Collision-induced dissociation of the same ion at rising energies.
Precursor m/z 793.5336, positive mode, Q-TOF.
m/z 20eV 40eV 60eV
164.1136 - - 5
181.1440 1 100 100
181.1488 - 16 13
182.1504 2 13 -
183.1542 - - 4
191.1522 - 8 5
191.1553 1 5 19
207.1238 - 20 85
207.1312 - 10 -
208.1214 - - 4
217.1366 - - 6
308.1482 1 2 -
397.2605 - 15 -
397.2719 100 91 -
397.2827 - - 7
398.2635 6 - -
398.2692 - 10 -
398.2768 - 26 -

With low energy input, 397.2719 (C22H33N6O+) is the prominent product ion; with high energy input, 181.1440 (C9H17N4+) is.
What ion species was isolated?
[2M+H]+
Which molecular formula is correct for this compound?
C22H32N6O
Molecular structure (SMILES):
O=C(NCCc1nnc2n1CCCCC2)NC1CCN(Cc2ccccc2)CC1
